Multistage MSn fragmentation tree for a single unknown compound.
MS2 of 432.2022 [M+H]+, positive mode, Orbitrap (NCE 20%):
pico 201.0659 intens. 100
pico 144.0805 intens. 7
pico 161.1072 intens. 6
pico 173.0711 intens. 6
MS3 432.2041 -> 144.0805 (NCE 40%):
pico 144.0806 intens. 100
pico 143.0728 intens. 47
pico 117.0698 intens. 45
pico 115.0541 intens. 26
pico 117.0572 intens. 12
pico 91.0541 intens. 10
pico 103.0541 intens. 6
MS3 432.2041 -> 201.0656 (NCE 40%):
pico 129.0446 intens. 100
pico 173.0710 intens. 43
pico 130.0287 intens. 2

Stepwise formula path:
C24H26N5O3+ -(C14H16N4O3)-> C10H10N+
C24H26N5O3+ -(C13H17N3O)-> C11H9N2O2+
1. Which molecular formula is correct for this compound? C24H25N5O3
2. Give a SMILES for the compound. CC(NC(=O)C(C)n1cnc2ccccc2c1=O)C(=O)NCCc1c[nH]c2ccccc12
